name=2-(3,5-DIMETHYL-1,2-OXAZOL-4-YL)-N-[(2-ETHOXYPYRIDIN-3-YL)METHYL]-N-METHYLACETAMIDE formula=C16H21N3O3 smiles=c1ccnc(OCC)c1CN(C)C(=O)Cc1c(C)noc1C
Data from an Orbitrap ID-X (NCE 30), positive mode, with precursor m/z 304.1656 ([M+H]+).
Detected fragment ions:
- 108.044 (100)
- 110.060 (4)
- 136.076 (18)
- 139.086 (5)
- 169.097 (19)
